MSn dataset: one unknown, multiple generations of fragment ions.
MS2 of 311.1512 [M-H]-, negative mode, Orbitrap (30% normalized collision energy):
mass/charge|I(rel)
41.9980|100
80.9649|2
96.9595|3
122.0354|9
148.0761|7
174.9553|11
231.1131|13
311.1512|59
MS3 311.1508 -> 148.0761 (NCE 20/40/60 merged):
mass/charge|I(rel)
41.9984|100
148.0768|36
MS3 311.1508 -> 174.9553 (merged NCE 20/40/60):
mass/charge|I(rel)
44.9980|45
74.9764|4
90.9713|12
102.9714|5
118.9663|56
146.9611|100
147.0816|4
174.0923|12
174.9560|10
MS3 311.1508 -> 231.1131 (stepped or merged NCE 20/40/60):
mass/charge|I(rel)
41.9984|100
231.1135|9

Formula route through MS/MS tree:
C17H19N4O2- -(C8H9N3O)-> C9H10NO-
C17H19N4O2- -(C4H4N2)-> C13H15N2O2-
formula	C17H20N4O2
smiles	c1(C)cc(C(=O)NCCCNC(=O)c2cnccn2)ccc1C
name	N-{3-[(3,4-dimethylbenzoyl)amino]propyl}-2-pyrazinecarboxamide
